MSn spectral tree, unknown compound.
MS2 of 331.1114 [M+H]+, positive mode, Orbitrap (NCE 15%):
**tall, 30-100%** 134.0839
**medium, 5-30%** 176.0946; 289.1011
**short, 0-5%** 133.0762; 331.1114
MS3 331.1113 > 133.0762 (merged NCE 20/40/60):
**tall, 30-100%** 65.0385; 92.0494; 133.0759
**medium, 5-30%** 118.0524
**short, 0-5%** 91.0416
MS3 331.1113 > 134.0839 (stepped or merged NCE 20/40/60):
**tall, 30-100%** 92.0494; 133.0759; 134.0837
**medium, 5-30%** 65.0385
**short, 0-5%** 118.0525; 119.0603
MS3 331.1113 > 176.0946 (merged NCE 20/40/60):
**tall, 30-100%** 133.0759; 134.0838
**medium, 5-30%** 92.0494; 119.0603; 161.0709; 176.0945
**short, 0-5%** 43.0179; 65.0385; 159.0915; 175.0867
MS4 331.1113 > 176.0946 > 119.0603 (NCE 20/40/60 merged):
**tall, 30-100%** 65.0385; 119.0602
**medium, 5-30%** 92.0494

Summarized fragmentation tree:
C17H19N2O3S+ -(C9H10O3S)-> C8H9N2+
C17H19N2O3S+ -(C9H9O3S)-> C8H10N2+
C17H19N2O3S+ -(C7H7O2S)-> C10H12N2O+ -(C3H5O)-> C7H7N2+
- Identify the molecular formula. C17H18N2O3S
- SMILES: c1(C)ccc(S(=O)(=O)N2CCN(C(C)=O)c3ccccc32)cc1
